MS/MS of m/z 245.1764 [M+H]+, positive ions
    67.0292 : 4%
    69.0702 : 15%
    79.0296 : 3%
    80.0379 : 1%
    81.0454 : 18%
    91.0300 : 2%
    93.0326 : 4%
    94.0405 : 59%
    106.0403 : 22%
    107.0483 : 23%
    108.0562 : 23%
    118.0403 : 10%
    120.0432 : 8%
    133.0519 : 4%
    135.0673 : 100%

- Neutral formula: C14H20N4
- Putative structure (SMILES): c1(C#N)cnc(N(C)C2CCCCCCC2)cn1
- What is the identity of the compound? 5-[cyclooctyl(methyl)amino]pyrazine-2-carbonitrile
- Instrument: Bruker timsTOF Pro 2
- CE: 40 eV
- Collision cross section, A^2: 165.1
